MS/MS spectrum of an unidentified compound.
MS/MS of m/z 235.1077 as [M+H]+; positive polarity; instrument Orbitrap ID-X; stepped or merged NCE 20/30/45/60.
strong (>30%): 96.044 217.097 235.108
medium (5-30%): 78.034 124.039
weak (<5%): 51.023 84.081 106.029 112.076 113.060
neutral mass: 234.1004
precursor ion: C12H15N2O3+
fragments: 217.097 C12H13N2O2+, 124.039 C6H6NO2+, 96.044 C5H6NO+, 78.034 C5H4N+
neutral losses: H2O (water) to 217.097
diagnostic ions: 84.081 = tetrahydropyridinium (piperidine type)
formula: C12H14N2O3
rdbe: 7
groups: carboxylic acid, amide, pyridine, piperidine
smiles: O=C(O)C1CCCN(C(=O)c2ccccn2)C1
